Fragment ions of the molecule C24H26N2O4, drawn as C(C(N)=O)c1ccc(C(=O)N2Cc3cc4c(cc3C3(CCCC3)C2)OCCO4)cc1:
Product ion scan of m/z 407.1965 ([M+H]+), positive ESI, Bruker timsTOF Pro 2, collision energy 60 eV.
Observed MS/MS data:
77.039 [0.09]
89.039 [0.18]
91.054 [0.60]
106.066 [0.12]
116.050 [0.08]
117.034 [0.14]
119.050 [0.51]
123.045 [0.09]
134.061 [0.19]
145.029 [0.81]
149.061 [0.64]
162.056 [1.00]
187.076 [0.09]
